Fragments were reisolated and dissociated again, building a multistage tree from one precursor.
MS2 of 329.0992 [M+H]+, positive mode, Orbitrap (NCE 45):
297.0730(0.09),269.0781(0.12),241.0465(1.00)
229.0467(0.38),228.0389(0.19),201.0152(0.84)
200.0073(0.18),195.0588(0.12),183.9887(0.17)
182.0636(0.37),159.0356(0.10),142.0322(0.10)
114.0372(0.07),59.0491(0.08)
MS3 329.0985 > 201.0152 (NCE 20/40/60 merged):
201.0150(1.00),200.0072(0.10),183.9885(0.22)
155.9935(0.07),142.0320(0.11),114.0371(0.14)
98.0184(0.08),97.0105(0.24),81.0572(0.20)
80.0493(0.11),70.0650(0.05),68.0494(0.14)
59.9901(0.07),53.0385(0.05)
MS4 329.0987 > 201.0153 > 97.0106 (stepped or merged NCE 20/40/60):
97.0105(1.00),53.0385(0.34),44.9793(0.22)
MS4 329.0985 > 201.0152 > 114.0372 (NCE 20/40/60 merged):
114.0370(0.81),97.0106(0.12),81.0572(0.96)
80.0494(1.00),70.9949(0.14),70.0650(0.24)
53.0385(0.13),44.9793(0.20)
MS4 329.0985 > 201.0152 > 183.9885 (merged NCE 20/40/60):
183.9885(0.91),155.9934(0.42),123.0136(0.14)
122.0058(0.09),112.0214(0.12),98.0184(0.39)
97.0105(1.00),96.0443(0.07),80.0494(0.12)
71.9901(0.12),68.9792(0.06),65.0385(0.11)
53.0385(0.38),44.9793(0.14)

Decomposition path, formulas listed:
C14H21N2O3S2+ -(C7H12O2)-> C7H9N2OS2+ -(C2H4N2OS)-> C5H5S+
C14H21N2O3S2+ -(C7H12O2)-> C7H9N2OS2+ -(H3N)-> C7H6NOS2+
FORMULA	C14H20N2O3S2
SMILES	CCC(Sc1nc2c(c(=O)n1CC)SC(C)C2)C(=O)OC
